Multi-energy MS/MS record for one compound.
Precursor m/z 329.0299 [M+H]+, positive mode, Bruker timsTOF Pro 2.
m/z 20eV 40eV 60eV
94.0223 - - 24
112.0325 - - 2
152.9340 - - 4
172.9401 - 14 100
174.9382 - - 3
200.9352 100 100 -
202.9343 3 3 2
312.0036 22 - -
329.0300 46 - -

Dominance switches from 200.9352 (C7H3BrFO+) to 172.9401 (C6H3BrF+) across the collision energy range.
Question: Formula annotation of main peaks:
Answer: 312.0036 C13H12BrFNO2+, 200.9352 C7H3BrFO+, 172.9401 C6H3BrF+, 94.0223 C6H3F+
Question: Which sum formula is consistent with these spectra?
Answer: C13H14BrFN2O2
Question: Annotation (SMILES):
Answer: CC1CN(C(=O)c2ccc(F)cc2Br)CC1C(N)=O
